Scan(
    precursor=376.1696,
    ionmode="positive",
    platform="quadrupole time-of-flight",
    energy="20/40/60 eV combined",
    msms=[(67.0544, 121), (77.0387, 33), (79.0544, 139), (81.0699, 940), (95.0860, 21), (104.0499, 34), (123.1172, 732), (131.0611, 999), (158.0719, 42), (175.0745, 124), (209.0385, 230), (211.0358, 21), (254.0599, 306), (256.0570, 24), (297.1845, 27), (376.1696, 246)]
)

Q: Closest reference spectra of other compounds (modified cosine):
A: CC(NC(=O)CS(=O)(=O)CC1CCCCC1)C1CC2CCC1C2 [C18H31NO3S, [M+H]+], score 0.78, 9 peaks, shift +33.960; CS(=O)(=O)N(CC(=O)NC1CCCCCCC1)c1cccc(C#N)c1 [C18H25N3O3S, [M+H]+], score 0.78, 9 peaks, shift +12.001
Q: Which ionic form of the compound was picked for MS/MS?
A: [M+H]+
Q: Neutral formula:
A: C19H25N3O3S
Q: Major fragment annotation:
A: 131.0611 C8H7N2+, 123.1172 C9H15+, 81.0699 C6H9+
Q: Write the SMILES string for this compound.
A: CC(NC(=O)CN(c1cccc(C#N)c1)S(C)(=O)=O)C1CC2CCC1C2
Q: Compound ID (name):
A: N-(1-{bicyclo[2.2.1]heptan-2-yl}ethyl)-2-[N-(3-cyanophenyl)methanesulfonamido]acetamide
